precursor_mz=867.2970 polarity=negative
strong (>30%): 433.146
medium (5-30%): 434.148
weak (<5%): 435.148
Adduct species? [2M-H]-
What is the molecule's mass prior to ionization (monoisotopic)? 434.1512
What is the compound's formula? C21H26N2O6S
Count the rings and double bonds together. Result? 10
Which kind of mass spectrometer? Bruker timsTOF Pro 2
Collision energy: 20/40/60 eV combined
CCS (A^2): 279.7
